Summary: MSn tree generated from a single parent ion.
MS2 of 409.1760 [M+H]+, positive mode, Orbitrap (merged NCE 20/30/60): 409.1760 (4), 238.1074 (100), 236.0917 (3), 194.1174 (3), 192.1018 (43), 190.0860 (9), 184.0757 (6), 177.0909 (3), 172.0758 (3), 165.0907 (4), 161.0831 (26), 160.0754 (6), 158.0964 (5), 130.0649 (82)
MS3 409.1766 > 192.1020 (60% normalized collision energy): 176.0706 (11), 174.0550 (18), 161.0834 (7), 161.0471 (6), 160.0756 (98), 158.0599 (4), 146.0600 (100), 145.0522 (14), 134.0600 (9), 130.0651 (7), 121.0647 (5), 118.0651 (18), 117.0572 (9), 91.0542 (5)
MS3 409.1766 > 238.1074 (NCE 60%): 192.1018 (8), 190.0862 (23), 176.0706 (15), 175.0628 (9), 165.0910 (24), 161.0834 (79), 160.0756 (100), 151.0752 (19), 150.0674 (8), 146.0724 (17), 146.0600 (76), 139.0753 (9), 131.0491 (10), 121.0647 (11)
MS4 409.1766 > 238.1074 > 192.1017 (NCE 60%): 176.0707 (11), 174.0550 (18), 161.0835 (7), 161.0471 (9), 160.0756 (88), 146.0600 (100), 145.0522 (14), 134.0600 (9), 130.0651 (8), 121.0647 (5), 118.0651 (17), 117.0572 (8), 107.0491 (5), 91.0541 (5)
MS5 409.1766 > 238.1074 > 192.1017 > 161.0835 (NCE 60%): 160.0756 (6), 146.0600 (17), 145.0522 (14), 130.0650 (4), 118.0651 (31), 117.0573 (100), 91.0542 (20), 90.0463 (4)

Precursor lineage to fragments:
C23H25N2O5+ -(C12H11NO3)-> C11H14NO2+
C23H25N2O5+ -(C11H9NO)-> C12H16NO4+ -(CH2O2)-> C11H14NO2+ -(CH3O)-> C10H11NO+
Molecular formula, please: C23H24N2O5
Class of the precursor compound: Tryptamines and derivatives
Annotated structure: COc1cc2c(cc1OC)CN(C(=O)CCc1c[nH]c3ccccc13)C(C(=O)O)C2
